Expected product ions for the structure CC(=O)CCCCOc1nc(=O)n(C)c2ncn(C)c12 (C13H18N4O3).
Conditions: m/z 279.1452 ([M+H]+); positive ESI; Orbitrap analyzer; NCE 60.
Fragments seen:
#M/Z | rel_int | Ion
43.0177 | 1.000 | C2H3O+
99.0800 | 0.255 | C6H11O+
181.0720 | 0.236 | C7H9N4O2+
137.0819 | 0.054 | C6H9N4+
108.0553 | 0.047 | 
135.0663 | 0.045 | C6H7N4+
163.0614 | 0.035 | C7H7N4O+
67.0287 | 0.032 | 
110.0709 | 0.029 | 
138.0658 | 0.025 | 
